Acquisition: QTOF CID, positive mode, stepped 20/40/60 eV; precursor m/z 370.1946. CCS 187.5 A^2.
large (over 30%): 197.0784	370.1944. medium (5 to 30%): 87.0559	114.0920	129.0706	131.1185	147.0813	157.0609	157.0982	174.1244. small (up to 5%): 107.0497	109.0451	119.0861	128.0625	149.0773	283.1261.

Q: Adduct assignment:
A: [M+H]+
Q: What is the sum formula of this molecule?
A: C18H25F2N3O3
Q: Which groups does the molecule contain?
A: tertiary amine; urea; benzene ring; morpholine
Q: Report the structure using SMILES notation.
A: O=C(NCCN1CCOCC1)NC1CCCc2cc(OC(F)F)ccc21
